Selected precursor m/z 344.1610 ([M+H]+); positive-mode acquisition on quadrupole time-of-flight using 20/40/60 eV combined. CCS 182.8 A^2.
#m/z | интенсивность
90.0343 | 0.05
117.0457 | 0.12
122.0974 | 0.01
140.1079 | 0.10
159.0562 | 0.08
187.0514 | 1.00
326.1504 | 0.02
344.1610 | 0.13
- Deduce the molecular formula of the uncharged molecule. C18H21N3O4
- Putative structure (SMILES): Cc1nc(-c2cccc(C(=O)N3CCCCC3CCC(=O)O)c2)no1
